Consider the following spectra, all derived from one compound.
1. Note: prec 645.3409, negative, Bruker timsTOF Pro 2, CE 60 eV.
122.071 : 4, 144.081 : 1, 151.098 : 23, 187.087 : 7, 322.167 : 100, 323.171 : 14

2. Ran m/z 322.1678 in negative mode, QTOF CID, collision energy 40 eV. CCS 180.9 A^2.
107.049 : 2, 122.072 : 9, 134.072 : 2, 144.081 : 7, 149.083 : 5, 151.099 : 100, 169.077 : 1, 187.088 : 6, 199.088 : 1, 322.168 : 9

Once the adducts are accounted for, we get 323.1741 from 645.3409 as [2M-H]-; 323.1751 from 322.1678 as [M-H]-.
1. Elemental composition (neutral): C18H21N5O
2. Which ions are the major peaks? from the [2M-H]- precursor, 322.167 C18H20N5O-, 187.087 C11H11N2O-, 151.098 C7H11N4-, 122.071 C6H8N3-
3. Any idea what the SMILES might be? N1(C(=O)c2cc3c(C)c(C)ccc3[nH]2)CCC(c2nnc[nH]2)CC1
